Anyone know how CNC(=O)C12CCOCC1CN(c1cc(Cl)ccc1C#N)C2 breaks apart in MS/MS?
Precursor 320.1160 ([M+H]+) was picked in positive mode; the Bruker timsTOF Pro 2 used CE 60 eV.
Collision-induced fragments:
**intense** 135.9955 [C7H3ClN+] 163.0067 [C8H4ClN2+] 165.0217 [C8H6ClN2+] 167.0717 168.0687 [C11H8N2+] 180.0808 181.0820 203.0373 [C11H8ClN2+] 215.0392 [C12H8ClN2+] 216.0432
**moderate** 138.0113 [C7H5ClN+] 193.0765 [C13H9N2+] 195.0924 [C13H11N2+] 214.0426 [C13H9ClN+] 217.0419 [C13H10ClO+]
